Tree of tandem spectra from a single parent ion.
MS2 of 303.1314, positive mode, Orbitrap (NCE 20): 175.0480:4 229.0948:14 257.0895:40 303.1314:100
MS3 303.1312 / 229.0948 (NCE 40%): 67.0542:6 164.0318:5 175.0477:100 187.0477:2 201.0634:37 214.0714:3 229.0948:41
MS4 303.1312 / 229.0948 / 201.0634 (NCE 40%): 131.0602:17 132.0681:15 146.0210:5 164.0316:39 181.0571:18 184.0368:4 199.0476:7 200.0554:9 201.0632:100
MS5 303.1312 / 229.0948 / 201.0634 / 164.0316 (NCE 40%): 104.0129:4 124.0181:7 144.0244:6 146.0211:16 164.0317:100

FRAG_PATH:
C14H18F3N2O2+, minus C3H6O2 gives C11H12F3N2+, minus C2H4 gives C9H8F3N2+, minus FH4N gives C9H4F2N+
How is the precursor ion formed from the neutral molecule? [M+H]+. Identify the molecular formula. C14H17F3N2O2. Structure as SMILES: CCOC(=O)C1CCN(c2ccc(C(F)(F)F)cn2)CC1.
